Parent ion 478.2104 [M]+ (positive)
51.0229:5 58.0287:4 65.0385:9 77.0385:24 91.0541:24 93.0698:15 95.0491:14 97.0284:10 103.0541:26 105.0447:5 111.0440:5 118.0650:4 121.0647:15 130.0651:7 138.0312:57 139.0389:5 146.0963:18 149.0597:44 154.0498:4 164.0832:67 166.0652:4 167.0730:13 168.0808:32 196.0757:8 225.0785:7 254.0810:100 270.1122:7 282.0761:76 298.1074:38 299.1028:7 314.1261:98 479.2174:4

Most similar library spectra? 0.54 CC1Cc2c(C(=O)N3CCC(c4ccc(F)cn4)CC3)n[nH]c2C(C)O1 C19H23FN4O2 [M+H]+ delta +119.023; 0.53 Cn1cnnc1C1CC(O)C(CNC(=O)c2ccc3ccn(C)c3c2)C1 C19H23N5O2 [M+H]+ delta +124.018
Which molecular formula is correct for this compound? C27H30N2O6
The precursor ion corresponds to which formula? C27H30N2O6+
Which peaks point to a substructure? 91.0541 = benzyl/tropylium, 77.0385 = phenyl
SMILES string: COc1ccc(CCNC(=O)COc2coc(CN3c4ccccc4CC3C)cc2=O)cc1OC
Instrument: Orbitrap ID-X, MSn scans merged into one pseudo-MS2
Energy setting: stepped or merged NCE 15/20/40/60
